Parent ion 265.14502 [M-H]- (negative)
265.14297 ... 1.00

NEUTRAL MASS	266.1518
FORMULA	C15H22O4
INSTRUMENT	Orbitrap ID-X
COLLISION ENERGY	NCE 20%
